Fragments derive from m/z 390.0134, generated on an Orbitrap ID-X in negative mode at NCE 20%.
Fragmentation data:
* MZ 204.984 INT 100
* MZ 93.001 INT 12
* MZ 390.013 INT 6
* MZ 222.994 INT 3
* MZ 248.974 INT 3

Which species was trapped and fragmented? [M-H]-
Parent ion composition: C14H11ClF2N3O4S-
Which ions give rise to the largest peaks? 93.001 C2H5O2S-
Neutral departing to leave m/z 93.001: C12H6ClF2N3O2
Formula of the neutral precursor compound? C14H12ClF2N3O4S
Structural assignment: CCS(=O)(=O)c1ncc(Cl)c(C(=O)Nc2ccc(OC(F)F)cc2)n1
